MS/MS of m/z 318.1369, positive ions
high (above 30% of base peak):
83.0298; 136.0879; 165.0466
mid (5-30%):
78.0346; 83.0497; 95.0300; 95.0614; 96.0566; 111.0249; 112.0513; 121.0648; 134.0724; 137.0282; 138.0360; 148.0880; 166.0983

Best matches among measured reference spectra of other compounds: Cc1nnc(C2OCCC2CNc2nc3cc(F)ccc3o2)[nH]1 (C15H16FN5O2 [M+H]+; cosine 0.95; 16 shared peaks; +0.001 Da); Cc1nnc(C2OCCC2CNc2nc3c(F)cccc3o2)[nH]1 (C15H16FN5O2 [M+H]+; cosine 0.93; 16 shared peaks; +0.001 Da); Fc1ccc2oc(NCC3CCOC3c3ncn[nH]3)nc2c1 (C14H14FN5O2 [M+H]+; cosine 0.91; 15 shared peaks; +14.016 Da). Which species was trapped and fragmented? [M+H]+. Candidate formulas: C10H19F4N5S (-0.3 ppm), C12H17F2N5O3 (-1.0 ppm), C15H16FN5O2 (+2.6 ppm), C11H21F2NO7 (+3.2 ppm); 42 CHNOPSFCl formulas within 10 ppm. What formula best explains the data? C15H16FN5O2. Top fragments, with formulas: 165.0466 C8H6FN2O+; 138.0360 C7H5FNO+; 83.0497 C5H7O+. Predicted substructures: benzene ring, aryl fluoride. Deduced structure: Cc1nnc(C2OCCC2CNc2nc3cccc(F)c3o2)[nH]1. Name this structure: 7-fluoro-N-{[(2S,3S)-2-(5-methyl-4H-1,2,4-triazol-3-yl)oxolan-3-yl]methyl}-1,3-benzoxazol-2-amine. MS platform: Bruker timsTOF Pro 2. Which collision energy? 60 eV. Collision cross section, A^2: 169.7.
